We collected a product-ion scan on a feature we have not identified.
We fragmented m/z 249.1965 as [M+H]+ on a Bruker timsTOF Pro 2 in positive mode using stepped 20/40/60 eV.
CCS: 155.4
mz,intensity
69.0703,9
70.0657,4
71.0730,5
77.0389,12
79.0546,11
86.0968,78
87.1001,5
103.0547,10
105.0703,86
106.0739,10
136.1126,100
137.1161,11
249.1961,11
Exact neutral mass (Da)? 248.1889
Interpreted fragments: 136.1126 C9H14N+; 105.0703 C8H9+; 86.0968 C5H12N+
What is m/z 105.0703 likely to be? C8H9+
Neutral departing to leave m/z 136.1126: C6H11NO
Give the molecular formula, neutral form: C15H24N2O
Substructure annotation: amide, primary amine, benzene ring
Identify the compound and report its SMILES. CN(CCc1ccccc1)C(=O)C(N)C(C)(C)C
